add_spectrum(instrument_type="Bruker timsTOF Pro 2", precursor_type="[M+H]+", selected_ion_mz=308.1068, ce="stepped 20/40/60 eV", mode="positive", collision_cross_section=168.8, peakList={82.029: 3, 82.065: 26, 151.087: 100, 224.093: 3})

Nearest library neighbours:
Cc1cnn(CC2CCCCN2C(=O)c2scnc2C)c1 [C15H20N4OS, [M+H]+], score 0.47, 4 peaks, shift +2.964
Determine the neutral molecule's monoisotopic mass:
307.0991
What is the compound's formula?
C14H17N3O3S
Neutral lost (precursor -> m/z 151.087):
C6H7NO2S
Present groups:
ester, tertiary amine, pyrrolidine, thiazole
What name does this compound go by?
ethyl 2-{1-[(1,2-oxazol-3-yl)methyl]pyrrolidin-2-yl}-1,3-thiazole-4-carboxylate
Molecular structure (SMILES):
CCOC(=O)c1csc(C2CCCN2Cc2ccon2)n1
